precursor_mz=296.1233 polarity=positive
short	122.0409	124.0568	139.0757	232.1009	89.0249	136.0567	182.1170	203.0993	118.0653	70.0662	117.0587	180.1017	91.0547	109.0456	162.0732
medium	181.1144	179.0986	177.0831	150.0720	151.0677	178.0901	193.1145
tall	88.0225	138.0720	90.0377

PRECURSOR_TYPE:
[M+H]+
Determine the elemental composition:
C14H18FN3OS
For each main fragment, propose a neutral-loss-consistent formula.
138.0720 C8H9FN+, 90.0377 C3H8NS+, 88.0225 C3H6NS+
Compound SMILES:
O=C(C1CSCN1)N1CCN(c2ccccc2F)CC1
Any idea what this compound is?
1-(2-fluorophenyl)-4-[(4S)-1,3-thiazolidine-4-carbonyl]piperazine
MS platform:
Bruker timsTOF Pro 2
Energy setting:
40 eV
Collision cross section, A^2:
171.5
